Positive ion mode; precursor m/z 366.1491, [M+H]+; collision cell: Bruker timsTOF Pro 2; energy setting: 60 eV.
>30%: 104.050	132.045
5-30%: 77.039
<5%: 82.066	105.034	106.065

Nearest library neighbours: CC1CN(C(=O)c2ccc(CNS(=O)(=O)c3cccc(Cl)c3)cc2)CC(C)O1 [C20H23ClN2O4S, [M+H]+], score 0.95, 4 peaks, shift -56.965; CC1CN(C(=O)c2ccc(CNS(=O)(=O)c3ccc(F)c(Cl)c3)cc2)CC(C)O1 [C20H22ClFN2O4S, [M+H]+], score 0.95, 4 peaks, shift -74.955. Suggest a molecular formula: C17H23N3O4S. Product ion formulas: 132.045 C8H6NO+; 104.050 C7H6N+; 77.039 C6H5+. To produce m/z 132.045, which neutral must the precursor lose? C9H18N2O3S. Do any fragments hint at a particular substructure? 105.034 = benzoyl, 77.039 = phenyl. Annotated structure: CCS(=O)(=O)NCc1ccc(C(=O)N2C3CCC2CC(=O)NC3)cc1.
